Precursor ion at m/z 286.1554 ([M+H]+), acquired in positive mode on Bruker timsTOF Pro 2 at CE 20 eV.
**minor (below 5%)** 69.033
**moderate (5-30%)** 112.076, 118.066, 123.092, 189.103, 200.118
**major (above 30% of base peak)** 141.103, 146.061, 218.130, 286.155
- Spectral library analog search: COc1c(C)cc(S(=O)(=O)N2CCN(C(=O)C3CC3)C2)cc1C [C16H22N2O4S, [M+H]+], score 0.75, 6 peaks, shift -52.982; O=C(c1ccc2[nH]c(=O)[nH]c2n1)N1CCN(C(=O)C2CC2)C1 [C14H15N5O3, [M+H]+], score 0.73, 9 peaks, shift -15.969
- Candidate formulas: C16H19N3O2 (+1.4 ppm), C8H23N5O4S (+3.7 ppm), C11H19F4N3O (+6.0 ppm), C9H16FN9O (+6.8 ppm), C14H18F3N3 (+10.0 ppm); 22 CHNOPSFCl formulas within 10 ppm
- what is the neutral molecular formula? C16H19N3O2
- Tentative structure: O=C(C1CC1)N1CCN(C(=O)C2CC2c2cccnc2)C1
